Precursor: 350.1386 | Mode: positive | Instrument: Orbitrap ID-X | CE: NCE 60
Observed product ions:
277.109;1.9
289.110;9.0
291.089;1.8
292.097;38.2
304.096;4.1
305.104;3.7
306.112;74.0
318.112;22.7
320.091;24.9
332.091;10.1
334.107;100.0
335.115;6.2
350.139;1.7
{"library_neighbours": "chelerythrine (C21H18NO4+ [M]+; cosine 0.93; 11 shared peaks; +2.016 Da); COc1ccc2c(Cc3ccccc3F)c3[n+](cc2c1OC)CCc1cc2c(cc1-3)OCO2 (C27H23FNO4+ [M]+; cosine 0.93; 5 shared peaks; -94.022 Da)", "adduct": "[M]+", "formula": "C21H20NO4+", "fragments": "335.115 C20H17NO4+; 334.107 C20H16NO4+; 320.091 C19H14NO4+; 318.112 C20H16NO3+; 306.112 C19H16NO3+; 304.096 C19H14NO3+; 292.097 C18H14NO3+; 289.110 C19H15NO2+", "name": "13-Methylberberine", "smiles": "c1(C)c2[n+](cc3c(OC)c(OC)ccc13)CCc1cc3c(cc1-2)OCO3"}
